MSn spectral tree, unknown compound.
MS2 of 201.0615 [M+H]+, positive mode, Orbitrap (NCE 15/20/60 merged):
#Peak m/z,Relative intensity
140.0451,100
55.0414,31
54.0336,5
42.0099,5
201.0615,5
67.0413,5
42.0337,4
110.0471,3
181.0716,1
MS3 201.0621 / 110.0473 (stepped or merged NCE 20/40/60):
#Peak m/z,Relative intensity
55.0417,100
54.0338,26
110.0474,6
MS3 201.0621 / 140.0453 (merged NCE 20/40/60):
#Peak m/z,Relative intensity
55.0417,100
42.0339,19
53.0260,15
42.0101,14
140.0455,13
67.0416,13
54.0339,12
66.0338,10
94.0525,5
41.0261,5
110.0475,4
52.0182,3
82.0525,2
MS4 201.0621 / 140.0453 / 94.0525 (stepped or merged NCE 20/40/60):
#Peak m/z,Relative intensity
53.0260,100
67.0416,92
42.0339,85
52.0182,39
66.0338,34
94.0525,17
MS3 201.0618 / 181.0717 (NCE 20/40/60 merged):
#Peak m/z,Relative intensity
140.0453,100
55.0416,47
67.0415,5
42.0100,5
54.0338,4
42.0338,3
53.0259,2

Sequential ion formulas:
C6H9N4O4+, minus CH3N2O3 gives C5H6N2O+
C6H9N4O4+, minus CH3NO2 gives C5H6N3O2+, minus NO2 gives C5H6N2+
FORMULA: C6H8N4O4
CLASS: Imidazoles
SMILES: Cn1c([N+](=O)[O-])cnc1COC(N)=O
NAME: ronidazole
